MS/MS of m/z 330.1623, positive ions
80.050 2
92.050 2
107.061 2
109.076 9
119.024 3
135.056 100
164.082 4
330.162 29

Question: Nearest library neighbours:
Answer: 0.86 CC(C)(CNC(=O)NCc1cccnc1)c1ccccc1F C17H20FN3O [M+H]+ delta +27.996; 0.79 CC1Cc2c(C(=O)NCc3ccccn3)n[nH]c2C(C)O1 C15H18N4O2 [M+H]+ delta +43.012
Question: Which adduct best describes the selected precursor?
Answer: [M+H]+
Question: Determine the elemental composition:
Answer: C18H20FN3O2
Question: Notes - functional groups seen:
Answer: urea; benzene ring; pyridine; aryl fluoride
Question: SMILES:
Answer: Cc1ccc(NC(=O)NCC2CCOC2c2ccc(F)cc2)cn1
Question: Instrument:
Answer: Bruker timsTOF Pro 2
Question: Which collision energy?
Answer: 20/40/60 eV combined
Question: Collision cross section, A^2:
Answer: 177.1
